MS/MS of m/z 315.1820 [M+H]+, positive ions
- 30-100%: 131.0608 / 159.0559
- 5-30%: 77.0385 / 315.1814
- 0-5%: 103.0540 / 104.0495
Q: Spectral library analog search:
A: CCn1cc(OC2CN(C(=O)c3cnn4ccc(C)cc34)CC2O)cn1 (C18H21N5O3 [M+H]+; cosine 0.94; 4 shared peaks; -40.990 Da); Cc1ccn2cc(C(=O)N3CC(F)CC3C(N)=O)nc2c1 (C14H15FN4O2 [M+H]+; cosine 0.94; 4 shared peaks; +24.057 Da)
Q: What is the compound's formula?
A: C17H22N4O2
Q: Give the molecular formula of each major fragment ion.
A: 159.0559 C9H7N2O+; 131.0608 C8H7N2+; 104.0495 C7H6N+; 77.0385 C6H5+
Q: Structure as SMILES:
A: n1cc2c(C)c(C(=O)NC3CCN(C(=O)C(C)C)C3)ccc2[nH]1
Q: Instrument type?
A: Bruker timsTOF Pro 2
Q: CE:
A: 20/40/60 eV combined
Q: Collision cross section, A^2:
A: 179.3
